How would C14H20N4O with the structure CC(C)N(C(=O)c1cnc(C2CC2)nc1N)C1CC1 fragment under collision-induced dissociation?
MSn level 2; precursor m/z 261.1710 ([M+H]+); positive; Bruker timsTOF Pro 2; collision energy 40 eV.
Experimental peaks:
68.0135/9%, 94.0403/4%, 95.0242/100%, 107.0610/6%, 134.0719/19%, 135.0559/6%, 135.0794/11%, 162.0671/41%, 164.0827/7%, 190.0857/5%, 203.0940/5%, 219.1249/6%
